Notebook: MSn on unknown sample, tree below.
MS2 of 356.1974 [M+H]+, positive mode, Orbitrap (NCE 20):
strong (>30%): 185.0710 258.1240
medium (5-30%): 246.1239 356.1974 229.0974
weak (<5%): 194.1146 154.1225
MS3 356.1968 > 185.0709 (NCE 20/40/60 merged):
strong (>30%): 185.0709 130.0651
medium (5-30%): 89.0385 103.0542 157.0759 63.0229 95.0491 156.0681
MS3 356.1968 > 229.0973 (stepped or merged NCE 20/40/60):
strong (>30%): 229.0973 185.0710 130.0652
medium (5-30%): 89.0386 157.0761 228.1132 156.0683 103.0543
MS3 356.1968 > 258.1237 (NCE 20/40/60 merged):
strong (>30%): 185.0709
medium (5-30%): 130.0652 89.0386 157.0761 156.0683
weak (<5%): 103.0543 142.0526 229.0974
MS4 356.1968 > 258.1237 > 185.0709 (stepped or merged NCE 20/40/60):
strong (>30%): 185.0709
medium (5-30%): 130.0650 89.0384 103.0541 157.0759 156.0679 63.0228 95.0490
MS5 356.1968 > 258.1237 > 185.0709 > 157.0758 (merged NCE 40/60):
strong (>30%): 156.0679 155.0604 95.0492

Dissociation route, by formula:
C20H26N3O3+ -(C9H17NO2)-> C11H9N2O+
C20H26N3O3+ -(C7H13NO)-> C13H13N2O2+
C20H26N3O3+ -(C6H10O)-> C14H16N3O2+ -(C3H7NO)-> C11H9N2O+ -(CO)-> C10H9N2+
FORMULA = C20H25N3O3
SMILES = Cc1cc(C(=O)N2CCOC3(CCOCC3)CC2)ccc1-n1cccn1
